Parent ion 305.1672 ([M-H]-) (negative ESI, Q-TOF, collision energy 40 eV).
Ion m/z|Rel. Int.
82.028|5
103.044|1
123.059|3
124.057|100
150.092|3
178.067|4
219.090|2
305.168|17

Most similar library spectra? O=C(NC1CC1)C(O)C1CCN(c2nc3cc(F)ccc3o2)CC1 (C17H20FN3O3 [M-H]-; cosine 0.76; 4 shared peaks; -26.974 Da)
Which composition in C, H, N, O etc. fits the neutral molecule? C17H23FN2O2
What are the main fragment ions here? 178.067 C10H9FNO-; 124.057 C7H7FN-; 82.028 C4H4NO-
Structure, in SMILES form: c1(C)ccc(NC(=O)C2COCCN2C2CCCC2)cc1F
